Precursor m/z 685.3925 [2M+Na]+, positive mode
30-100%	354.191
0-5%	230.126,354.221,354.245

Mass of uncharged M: 331.2008
Q: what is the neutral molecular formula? C17H25N5O2
What's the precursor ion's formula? C34H50N10NaO4+
Label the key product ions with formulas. 354.191 C17H25N5NaO2+
Canonical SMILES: Cc1c[nH]cc1C(=O)NC1CCCCC1Cc1nn(C)c(=O)n1C
MS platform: Bruker timsTOF Pro 2
Energy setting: 60 eV
CCS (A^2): 260.9
